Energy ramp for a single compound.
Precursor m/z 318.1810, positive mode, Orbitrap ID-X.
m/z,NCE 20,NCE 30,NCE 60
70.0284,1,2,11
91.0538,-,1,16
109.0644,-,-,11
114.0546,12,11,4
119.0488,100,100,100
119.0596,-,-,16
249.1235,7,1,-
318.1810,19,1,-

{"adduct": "[M+H]+", "formula": "C17H23N3O3", "smiles": "Cc1ccc(C(=O)N2CCN(C(=O)N3CCOCC3)CC2)cc1"}
